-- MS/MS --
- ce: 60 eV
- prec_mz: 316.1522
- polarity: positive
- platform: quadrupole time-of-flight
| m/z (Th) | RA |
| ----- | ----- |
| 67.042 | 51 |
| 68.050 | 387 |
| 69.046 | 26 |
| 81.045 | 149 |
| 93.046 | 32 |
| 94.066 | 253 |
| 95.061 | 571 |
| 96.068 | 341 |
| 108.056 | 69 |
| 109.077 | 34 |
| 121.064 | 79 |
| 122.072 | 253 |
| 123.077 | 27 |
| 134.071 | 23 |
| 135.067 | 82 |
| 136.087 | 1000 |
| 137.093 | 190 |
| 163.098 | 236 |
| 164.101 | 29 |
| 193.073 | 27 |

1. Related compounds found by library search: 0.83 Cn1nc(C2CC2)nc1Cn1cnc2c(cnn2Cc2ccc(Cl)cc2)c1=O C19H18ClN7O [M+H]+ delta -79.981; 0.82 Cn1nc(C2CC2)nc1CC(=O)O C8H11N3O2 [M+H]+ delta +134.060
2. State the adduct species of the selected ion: [M+H]+
3. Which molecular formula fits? C14H17N7O2
4. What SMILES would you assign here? Cn1nc(C2CC2)nc1Cn1cnc2c1c(=O)n(C)c(=O)n2C
